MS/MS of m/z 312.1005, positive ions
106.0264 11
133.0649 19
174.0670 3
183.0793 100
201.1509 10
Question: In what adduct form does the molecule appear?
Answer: [M+H]+
Question: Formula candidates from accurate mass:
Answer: C14H18FN3S2 (+1.9 ppm), C15H18ClNO4 (+2.5 ppm), C9H19ClN5O3P (+5.8 ppm), C16H13N3O4 (+8.4 ppm), C9H16F2N5O3P (-8.5 ppm); 49 CHNOPSFCl formulas within 10 ppm
Question: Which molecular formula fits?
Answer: C15H18ClNO4
Question: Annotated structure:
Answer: COC(=O)c1cc(Cl)cc(C)c1NC(=O)C1CCCCO1
Question: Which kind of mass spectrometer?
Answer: Bruker timsTOF Pro 2
Question: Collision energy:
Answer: 60 eV
Question: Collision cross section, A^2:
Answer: 251.5
